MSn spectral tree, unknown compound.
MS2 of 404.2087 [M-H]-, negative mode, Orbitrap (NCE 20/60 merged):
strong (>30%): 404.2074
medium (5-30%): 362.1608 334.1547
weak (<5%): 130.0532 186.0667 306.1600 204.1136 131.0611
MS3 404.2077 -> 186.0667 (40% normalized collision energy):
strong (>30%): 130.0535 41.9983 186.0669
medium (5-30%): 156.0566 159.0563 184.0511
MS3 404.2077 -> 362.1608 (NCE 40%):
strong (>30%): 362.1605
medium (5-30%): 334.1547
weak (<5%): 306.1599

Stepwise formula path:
C23H26N5O2- -(C13H18N2O)-> C10H8N3O-
C23H26N5O2- -(C3H6)-> C20H20N5O2-
1. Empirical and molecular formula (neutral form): C23H27N5O2
2. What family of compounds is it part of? N-acylpiperidines
3. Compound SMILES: Cc1nc2ccc(C(=O)N3CCC4(CC3)CC(=O)c3c(cnn3C(C)C)C4)cc2[nH]1
